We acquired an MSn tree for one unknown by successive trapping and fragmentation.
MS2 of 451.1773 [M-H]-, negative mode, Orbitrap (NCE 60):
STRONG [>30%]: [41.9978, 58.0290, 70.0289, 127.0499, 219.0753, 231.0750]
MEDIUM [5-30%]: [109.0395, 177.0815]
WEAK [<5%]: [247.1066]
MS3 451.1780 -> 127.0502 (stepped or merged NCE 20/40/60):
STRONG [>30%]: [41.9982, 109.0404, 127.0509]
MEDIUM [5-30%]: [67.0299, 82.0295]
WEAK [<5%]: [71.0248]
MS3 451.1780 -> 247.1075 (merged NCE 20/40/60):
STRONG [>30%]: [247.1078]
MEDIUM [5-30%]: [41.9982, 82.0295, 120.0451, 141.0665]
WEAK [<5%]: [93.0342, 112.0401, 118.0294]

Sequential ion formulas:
C24H24FN4O4- -(C11H9FN2O)-> C13H15N2O3-
- Formula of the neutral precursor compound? C24H25FN4O4
- Report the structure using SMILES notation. COc1ccccc1CN1C(=O)NC(CCC(=O)NCCc2c[nH]c3ccc(F)cc23)C1=O
